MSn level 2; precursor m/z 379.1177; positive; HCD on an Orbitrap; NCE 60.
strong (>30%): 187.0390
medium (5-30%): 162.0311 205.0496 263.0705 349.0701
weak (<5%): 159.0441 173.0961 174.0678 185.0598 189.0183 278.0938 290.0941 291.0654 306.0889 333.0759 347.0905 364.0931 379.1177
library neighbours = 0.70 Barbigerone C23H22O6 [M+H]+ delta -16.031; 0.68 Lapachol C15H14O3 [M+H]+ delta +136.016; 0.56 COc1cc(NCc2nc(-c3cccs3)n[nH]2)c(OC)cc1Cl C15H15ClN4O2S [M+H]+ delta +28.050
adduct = [M+H]+
formula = C22H18O6
class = Isoflavonoids
smiles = COc1cc2c(cc1-c1coc3c4c(ccc3c1=O)OC(C)(C)C=C4)OCO2
name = Jamaicin
main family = Fabaceae
